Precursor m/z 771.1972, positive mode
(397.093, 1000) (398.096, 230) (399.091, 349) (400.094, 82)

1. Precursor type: [2M+Na]+
2. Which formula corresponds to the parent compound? C19H19ClN2O4
3. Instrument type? Bruker timsTOF Pro 2
4. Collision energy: stepped 20/40/60 eV
5. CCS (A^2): 264.0
